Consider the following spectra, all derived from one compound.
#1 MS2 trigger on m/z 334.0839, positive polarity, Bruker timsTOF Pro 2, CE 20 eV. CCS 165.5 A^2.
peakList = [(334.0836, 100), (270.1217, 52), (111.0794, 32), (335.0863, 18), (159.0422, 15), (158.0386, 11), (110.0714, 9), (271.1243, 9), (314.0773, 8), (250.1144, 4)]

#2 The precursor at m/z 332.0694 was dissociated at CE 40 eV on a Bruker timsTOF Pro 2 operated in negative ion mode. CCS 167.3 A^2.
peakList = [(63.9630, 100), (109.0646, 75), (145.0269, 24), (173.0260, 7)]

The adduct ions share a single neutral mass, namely 333.0766 from 334.0839 as [M+H]+, 333.0767 from 332.0694 as [M-H]-.
1. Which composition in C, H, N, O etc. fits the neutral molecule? C13H14F3N3O2S
2. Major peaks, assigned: from the [M-H]- precursor, 145.0269 C7H4F3-; 63.9630 O2S-
3. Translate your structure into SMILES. Cc1cc(NS(=O)(=O)Cc2ccccc2C(F)(F)F)n(C)n1
